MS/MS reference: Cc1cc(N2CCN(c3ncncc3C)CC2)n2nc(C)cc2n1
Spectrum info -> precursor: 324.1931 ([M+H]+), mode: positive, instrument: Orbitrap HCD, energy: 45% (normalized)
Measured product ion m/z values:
**> 30 %** 162.1025
**5–30 %** 136.0869	189.1134
**≤ 5 %** 135.0916	215.1293	324.1927
